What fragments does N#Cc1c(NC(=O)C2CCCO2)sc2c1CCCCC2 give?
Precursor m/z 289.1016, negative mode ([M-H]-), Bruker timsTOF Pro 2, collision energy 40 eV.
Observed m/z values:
Intense: 289.103; 190.054; 164.053
Moderate: 191.065; 191.061; 190.065; 190.057
